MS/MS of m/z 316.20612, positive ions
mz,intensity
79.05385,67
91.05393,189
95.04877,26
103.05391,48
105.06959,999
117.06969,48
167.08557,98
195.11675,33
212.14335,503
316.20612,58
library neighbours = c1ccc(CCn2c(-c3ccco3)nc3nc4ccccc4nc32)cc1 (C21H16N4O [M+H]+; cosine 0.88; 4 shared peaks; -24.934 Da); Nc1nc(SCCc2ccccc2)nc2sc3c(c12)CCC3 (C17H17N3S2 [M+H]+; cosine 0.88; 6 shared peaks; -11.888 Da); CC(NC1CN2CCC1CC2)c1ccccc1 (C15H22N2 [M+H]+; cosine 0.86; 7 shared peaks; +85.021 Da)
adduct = [M+H]+
neutral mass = 315.1987
candidate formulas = C23H25N (+0.5 ppm), C15H26F5N (+1.0 ppm), C10H24F3N7O (-1.9 ppm), C15H29N3O2S (+2.5 ppm), C12H28ClF2N5 (-4.1 ppm); 7 CHNOPSFCl formulas within 5 ppm
formula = C23H25N
fragments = 212.14335 C15H18N+, 167.08557 C13H11+, 105.06959 C8H9+, 91.05393 C7H7+, 79.05385 C6H7+
diagnostic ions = 91.05393 = benzyl/tropylium
rdbe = 12
smiles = CC(NCCC(c1ccccc1)c1ccccc1)c1ccccc1
name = fendiline
instrument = Orbitrap ID-X
collision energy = NCE 15/20/30/60 merged
